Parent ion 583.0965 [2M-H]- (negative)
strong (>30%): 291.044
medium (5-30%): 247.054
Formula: C13H12N2O4S
Fragments: 291.044 C13H11N2O4S-
Rdbe: 9
Instrument: Bruker timsTOF Pro 2
Collision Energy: 20 eV
Ccs: 227.5
